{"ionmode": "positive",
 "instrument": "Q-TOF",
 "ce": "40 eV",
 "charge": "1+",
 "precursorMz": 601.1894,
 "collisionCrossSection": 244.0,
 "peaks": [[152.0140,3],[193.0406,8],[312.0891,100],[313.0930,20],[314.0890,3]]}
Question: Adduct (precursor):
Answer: [2M+Na]+
Question: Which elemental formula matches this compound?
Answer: C13H15N5OS
Question: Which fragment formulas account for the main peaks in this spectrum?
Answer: 312.0891 C13H15N5NaOS+, 152.0140 C5H7NNaOS+
Question: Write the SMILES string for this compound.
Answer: C=CCNC(=O)CSCc1nnnn1-c1ccccc1
